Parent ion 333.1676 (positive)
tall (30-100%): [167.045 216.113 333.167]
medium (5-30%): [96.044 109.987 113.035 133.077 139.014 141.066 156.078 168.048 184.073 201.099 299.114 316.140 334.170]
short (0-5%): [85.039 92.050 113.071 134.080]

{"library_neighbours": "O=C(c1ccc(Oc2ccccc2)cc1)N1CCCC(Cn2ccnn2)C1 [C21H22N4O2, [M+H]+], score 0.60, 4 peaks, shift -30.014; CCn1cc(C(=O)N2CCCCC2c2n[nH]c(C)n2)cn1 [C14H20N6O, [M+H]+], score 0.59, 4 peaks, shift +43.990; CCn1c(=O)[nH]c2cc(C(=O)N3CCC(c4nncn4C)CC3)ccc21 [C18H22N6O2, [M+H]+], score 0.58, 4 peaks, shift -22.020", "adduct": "[M+H]+", "formula": "C15H20N6O3", "fragments": "299.114 C15H15N4O3+, 216.113 C12H14N3O+, 201.099 C7H13N4O3+, 167.045 C7H7N2O3+, 141.066 C6H9N2O2+, 139.014 C5H3N2O3+, 133.077 C8H9N2+, 109.987 C4NO3+", "groups": "amide; urea; benzene ring; imidazole", "smiles": "C(=O)(NCCCn1c(C)nc2ccccc21)NC(C(N)=O)C(N)=O", "name": "2-({[3-(2-methyl-1H-1,3-benzodiazol-1-yl)propyl]carbamoyl}amino)propanediamide", "instrument": "Bruker timsTOF Pro 2", "collision_energy": "stepped 20/40/60 eV", "ccs": "168.5"}
